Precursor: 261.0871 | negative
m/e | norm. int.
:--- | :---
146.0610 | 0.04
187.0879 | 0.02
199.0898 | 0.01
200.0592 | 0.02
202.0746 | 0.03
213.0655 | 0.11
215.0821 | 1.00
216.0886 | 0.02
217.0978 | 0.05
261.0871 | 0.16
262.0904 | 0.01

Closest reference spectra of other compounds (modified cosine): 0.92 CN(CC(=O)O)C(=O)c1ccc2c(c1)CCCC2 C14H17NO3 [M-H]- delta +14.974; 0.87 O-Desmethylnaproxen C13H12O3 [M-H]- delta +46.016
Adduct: [M-H]-
Monoisotopic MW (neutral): 262.0954
Formula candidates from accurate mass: C12H17F2O2P (+3.6 ppm), C13H14N2O4 (-3.7 ppm), C13H20ClFS (-5.5 ppm); 21 CHNOPSFCl formulas within 10 ppm
Top-ranked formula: C13H14N2O4
Which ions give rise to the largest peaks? 217.0978 C12H13N2O2-; 215.0821 C12H11N2O2-; 213.0655 C12H9N2O2-; 146.0610 C9H8NO-
What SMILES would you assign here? N1C(=O)CCc2cc(C(=O)N(C)CC(=O)O)ccc21
Instrument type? Bruker timsTOF Pro 2
Energy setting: 20 eV
Collision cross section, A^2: 173.5
